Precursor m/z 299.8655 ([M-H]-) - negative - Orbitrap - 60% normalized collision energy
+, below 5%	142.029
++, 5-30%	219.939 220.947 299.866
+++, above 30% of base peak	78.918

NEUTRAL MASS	300.8738
PRECURSOR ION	C9H4Br2NO-
FRAGMENTS	220.947 C9H4BrNO-, 219.939 C9H3BrNO-, 142.029 C9H4NO-, 78.918 Br-
NEUTRAL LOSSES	Br (a bromine radical) to 220.947, BrH (hydrogen bromide) to 219.939
DIAGNOSTIC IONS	78.918 = bromide
FORMULA	C9H5Br2NO
RDBE	7
CLASS	Organoheterocyclic compounds > Indoles and derivatives
GROUPS	aldehyde; benzene ring; indole; aryl bromide
SMILES	O=Cc1c[nH]c2cc(Br)c(Br)cc12
NAME	5,6-Dibromo-1H-indole-3-carbaldehyde
